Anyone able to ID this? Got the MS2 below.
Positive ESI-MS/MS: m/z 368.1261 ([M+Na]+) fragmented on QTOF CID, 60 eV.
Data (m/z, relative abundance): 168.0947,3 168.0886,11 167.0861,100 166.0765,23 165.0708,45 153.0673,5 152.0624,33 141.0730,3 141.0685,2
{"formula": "C22H19NO3", "smiles": "O=C(OCc1ccc(-c2ccccc2)cc1)c1cc2c([nH]c1=O)CCC2"}
